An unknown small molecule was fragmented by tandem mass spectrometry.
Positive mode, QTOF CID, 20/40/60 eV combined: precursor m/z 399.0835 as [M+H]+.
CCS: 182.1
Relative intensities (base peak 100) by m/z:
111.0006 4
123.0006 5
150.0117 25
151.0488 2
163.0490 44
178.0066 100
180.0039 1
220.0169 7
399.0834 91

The [M+H]+ assignment implies a neutral mass of 399.0835 - 1.0073 = 398.0762 Da.
Of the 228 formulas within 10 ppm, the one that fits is C17H14ClF3N4O2 (+1.2 ppm, RDBE 11).
Product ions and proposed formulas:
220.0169 C11H7ClNO2+, loss of C6H8F3N3
163.0490 C6H6F3N2+, loss of C11H9ClN2O2
All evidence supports C17H14ClF3N4O2 with the connectivity Cc1onc(-c2ccccc2Cl)c1C(=O)NCc1nccn1CC(F)(F)F.
